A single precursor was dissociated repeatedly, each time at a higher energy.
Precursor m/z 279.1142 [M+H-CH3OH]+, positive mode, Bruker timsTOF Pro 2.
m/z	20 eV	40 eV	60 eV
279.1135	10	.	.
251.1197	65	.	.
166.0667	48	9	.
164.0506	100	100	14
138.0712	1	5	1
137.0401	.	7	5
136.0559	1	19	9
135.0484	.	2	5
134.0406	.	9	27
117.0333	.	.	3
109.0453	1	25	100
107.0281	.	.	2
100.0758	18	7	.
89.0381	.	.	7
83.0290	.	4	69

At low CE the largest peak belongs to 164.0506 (C9H7FNO+); by high CE, 109.0453 (C7H6F+) is largest.
1. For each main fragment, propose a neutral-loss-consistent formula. 251.1197 C13H16FN2O2+; 166.0667 C9H9FNO+; 164.0506 C9H7FNO+; 136.0559 C8H7FN+; 134.0406 C8H5FN+; 109.0453 C7H6F+; 100.0758 C5H10NO+
2. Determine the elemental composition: C15H19FN2O4
3. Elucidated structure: c1c(C(=O)OC)cc(NCC(=O)N2CCOCC2)c(C)c1F
